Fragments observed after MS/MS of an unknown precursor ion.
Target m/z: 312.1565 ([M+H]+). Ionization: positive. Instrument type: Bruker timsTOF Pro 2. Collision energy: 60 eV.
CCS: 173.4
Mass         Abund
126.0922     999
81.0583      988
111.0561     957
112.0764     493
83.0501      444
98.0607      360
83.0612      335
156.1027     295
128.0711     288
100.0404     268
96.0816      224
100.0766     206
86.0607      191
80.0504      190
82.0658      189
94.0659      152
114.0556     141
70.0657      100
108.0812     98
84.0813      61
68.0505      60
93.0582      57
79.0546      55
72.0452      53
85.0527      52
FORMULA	C14H21N3O5
SMILES	CCc1noc(COCC(=O)N2CCOC3COCCC32)n1
